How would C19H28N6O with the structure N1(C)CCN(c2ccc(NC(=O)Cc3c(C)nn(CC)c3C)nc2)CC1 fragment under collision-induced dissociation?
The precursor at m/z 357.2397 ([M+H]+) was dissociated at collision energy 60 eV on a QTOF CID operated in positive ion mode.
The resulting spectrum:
strong (>30%): 137.108 [C8H13N2+] 109.077 [C6H9N2+]
medium (5-30%): 165.103 [C9H13N2O+] 137.071 [C7H9N2O+] 136.087 [C7H10N3+]
weak (<5%): 193.145 [C10H17N4+] 122.072 [C6H8N3+] 108.069 [C6H8N2+] 97.076 [C5H9N2+] 70.066 [C4H8N+] 68.050 [C4H6N+]
CCS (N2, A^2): 197.1
